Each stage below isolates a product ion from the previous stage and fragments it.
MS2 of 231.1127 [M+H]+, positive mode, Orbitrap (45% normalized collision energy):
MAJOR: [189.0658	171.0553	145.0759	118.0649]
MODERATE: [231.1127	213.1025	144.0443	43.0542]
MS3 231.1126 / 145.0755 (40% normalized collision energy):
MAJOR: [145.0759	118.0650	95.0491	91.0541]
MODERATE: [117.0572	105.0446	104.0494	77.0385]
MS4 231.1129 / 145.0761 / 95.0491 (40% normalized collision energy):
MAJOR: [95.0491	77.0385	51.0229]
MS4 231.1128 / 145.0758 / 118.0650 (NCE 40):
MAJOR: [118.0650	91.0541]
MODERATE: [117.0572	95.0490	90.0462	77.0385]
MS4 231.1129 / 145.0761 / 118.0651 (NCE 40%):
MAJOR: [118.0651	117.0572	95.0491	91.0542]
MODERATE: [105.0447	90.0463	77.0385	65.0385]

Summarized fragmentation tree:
C13H15N2O2+, minus C4H6O2 gives C9H9N2+, minus CHN gives C8H8N+
C13H15N2O2+, minus C4H6O2 gives C9H9N2+, minus CHN gives C8H8N+
1. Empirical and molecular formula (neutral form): C13H14N2O2
2. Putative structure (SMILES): CC(C)c1nn(-c2ccccc2)cc1C(=O)O
